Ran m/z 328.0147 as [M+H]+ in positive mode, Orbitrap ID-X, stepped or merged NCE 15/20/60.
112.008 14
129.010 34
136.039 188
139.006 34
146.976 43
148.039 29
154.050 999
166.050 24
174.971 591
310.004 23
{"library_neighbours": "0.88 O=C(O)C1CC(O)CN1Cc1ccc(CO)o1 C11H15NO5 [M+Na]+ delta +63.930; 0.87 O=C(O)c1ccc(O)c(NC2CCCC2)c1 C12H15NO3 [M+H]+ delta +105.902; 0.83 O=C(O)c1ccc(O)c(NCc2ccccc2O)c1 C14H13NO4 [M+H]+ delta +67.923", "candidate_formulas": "C13H3ClFN7O (+0.8 ppm), C9H4F2N7O3P (-2.2 ppm), C9H13NO8S2 (-2.6 ppm), C14H11Cl2NO4 (+2.8 ppm), C11H7F2N5OS2 (+4.3 ppm); 50 CHNOPSFCl formulas within 5 ppm", "formula": "C14H11Cl2NO4", "fragments": "174.971 C7H5Cl2O+; 154.050 C7H8NO3+; 146.976 C6H5Cl2+; 136.039 C7H6NO2+; 129.010 C6H6ClO+", "smiles": "O=C(O)c1ccc(NCc2cc(Cl)cc(Cl)c2O)cc1O"}
